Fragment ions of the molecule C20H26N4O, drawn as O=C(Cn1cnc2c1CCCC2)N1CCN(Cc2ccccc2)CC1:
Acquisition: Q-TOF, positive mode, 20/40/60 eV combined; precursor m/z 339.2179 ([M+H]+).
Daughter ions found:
339.2189 999; 163.0870 695; 91.0548 303; 135.0922 217; 177.1393 103; 107.0610 37; 108.0685 23; 253.1344 22; 175.1231 20
